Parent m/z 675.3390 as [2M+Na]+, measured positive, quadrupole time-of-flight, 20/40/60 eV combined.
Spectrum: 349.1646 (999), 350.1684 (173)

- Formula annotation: C18H22N4O2
- Major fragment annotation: 349.1646 C18H22N4NaO2+
